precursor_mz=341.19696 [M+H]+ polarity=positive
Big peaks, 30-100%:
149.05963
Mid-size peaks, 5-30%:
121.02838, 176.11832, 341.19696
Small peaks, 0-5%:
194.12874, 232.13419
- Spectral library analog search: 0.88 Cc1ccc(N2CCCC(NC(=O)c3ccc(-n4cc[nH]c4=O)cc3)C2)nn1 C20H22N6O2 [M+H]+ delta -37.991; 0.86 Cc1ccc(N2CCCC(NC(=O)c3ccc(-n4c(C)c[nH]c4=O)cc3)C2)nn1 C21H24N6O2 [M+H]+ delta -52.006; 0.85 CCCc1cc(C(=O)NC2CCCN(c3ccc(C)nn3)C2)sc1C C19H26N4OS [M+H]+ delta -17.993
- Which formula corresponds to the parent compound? C19H24N4O2
- Write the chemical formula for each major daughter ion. 176.11832 C10H14N3+, 149.05963 C9H9O2+, 121.02838 C7H5O2+
- Suggested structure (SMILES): CCOc1ccc(C(=O)NC2CCCN(c3ccc(C)nn3)C2)cc1
- Instrument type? Orbitrap ID-X
- Which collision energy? NCE 30
